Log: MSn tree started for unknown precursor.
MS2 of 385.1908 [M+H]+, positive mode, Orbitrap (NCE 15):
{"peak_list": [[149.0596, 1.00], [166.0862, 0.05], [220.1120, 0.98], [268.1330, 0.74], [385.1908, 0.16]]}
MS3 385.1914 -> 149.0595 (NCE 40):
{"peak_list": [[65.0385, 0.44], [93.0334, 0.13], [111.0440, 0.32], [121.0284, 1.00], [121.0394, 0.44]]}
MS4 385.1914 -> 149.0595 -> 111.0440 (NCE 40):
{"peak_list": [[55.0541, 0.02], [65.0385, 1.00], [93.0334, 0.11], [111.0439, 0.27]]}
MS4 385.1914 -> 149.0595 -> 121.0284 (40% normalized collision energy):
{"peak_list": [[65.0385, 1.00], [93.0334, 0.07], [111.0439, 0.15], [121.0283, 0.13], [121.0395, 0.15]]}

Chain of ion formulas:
C25H25N2O2+ -(C16H16N2)-> C9H9O2+ -(C3H2)-> C6H7O2+
C25H25N2O2+ -(C16H16N2)-> C9H9O2+ -(C2H4)-> C7H5O2+
Q: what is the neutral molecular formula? C25H24N2O2. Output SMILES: CCOc1ccc(C(=O)NCC(c2ccccc2)c2c[nH]c3ccccc23)cc1.
